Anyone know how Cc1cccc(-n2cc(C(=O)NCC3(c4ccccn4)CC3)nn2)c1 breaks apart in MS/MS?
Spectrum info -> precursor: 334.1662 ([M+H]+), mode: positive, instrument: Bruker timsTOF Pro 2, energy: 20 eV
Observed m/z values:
strong (>30%): 334.167 278.129 132.082
medium (5-30%): 306.161 117.058
weak (<5%): 199.087 175.087 159.092 158.061
CCS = 187.3
